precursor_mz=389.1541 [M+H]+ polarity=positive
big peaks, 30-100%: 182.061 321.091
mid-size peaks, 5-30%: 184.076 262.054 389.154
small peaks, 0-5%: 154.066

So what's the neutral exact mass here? 388.1457. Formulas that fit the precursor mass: C20H21F5O2 (+1.7 ppm), C12H26ClFN6O3S (+2.2 ppm), C20H24N2O4S (+3.0 ppm), C17H20N6O5 (-6.9 ppm), C25H24O2S (-7.4 ppm); 126 CHNOPSFCl formulas within 10 ppm. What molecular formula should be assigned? C20H24N2O4S. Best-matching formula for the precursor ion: C20H25N2O4S+. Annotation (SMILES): c1(CNC2COC3(CCC3)C2)cccnc1Oc1cccc(S(C)(=O)=O)c1. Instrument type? Bruker timsTOF Pro 2. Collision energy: stepped 20/40/60 eV. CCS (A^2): 189.1.
